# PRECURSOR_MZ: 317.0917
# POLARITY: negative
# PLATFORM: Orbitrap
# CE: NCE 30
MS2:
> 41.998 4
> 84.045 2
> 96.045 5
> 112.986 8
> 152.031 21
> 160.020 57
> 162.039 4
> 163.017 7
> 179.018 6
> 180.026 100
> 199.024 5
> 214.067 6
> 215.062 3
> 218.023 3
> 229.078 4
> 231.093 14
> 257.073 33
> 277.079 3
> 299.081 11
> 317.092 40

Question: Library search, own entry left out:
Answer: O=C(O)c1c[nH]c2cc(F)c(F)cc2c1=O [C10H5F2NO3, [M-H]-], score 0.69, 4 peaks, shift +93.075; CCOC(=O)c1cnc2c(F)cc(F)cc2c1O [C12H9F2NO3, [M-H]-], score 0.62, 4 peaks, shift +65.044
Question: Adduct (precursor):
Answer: [M-H]-
Question: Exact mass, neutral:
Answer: 318.0991
Question: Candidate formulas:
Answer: C14H14F4N2O2 (-0.5 ppm), C13H19ClN2O5 (+2.3 ppm), C12H19N2O6P (+2.8 ppm), C10H21F2N2O3PS (+3.5 ppm), C19H14N2O3 (-4.6 ppm); 38 CHNOPSFCl formulas within 5 ppm
Question: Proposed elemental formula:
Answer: C14H14F4N2O2
Question: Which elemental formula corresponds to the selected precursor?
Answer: C14H13F4N2O2-
Question: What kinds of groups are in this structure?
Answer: amide, lactam, benzene ring, trifluoromethyl, aryl fluoride
Question: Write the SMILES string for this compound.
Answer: O=C1CCCC(C(=O)NCc2ccc(F)cc2C(F)(F)F)N1
